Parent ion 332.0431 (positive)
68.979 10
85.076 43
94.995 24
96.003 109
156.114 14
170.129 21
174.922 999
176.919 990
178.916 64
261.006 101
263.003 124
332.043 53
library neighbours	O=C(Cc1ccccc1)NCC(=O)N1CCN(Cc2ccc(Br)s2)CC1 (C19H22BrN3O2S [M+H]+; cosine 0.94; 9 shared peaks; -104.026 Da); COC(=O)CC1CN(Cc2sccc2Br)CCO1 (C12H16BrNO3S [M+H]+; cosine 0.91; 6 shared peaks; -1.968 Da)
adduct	[M+H]+
formula	C12H18BrN3OS
precursor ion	C12H19BrN3OS+
fragments	261.006 C9H14BrN2S+, 174.922 C5H4BrS+, 96.003 C5H4S+, 85.076 C4H9N2+
smiles	CCNC(=O)N1CCC(NCc2sccc2Br)C1
instrument	Bruker timsTOF Pro 2
collision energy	stepped 20/40/60 eV
ccs	164.3
